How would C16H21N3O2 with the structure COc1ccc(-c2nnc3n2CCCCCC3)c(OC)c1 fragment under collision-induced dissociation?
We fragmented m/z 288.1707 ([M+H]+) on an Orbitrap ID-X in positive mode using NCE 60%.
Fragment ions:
[258.1238, 277] C14H16N3O2+
[244.1082, 430] C13H14N3O2+
[232.1081, 233] C12H14N3O2+
[230.1290, 234] C13H16N3O+
[219.1003, 767] C11H13N3O2+
[218.0925, 456] C11H12N3O2+
[205.0845, 1000] C10H11N3O2+
[204.0767, 262] C10H10N3O2+
